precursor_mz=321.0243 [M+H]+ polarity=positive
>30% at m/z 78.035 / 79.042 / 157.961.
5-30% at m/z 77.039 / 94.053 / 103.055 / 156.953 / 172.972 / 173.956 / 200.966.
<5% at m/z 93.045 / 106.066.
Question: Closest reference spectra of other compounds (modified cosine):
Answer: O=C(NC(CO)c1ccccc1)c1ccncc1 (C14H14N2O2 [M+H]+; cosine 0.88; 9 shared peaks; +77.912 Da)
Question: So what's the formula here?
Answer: C14H13BrN2O2
Question: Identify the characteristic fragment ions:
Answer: 77.039 = phenyl
Question: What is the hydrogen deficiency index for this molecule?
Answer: 9
Question: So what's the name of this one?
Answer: 3-bromo-N-(2-hydroxy-1-phenylethyl)pyridine-4-carboxamide
Question: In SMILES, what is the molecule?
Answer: O=C(NC(CO)c1ccccc1)c1ccncc1Br
Question: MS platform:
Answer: Bruker timsTOF Pro 2
Question: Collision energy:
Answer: 60 eV
